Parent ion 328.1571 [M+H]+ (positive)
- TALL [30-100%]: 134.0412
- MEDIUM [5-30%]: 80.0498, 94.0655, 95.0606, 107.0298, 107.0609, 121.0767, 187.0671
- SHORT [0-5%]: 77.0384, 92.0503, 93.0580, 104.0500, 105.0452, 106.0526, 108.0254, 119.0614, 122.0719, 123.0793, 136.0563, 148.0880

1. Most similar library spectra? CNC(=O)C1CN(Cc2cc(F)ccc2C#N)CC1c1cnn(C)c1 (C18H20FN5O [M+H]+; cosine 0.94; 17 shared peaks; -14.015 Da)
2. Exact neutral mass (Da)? 327.1495
3. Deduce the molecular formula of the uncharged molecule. C17H18FN5O
4. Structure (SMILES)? Cn1cc(C2CN(Cc3cc(F)ccc3C#N)CC2C(N)=O)cn1
5. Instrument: Bruker timsTOF Pro 2
6. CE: 60 eV
7. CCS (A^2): 177.7
